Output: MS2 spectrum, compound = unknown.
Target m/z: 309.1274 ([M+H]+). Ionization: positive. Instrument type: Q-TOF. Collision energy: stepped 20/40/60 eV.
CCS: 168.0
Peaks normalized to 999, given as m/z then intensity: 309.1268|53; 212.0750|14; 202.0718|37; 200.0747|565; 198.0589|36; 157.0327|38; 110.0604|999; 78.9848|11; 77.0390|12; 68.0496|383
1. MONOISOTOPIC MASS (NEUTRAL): 308.1195
2. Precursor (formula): C15H21N2O3S+
3. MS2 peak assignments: 200.0747 C9H14NO2S+, 110.0604 C6H8NO+, 68.0496 C4H6N+
4. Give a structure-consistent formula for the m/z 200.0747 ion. C9H14NO2S+
5. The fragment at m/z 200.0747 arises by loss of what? C6H7NO
6. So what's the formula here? C15H20N2O3S
7. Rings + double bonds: 7
8. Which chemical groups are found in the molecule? tertiary amine, benzene ring
9. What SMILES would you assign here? Cc1noc(C)c1CN(C)CCS(=O)(=O)c1ccccc1
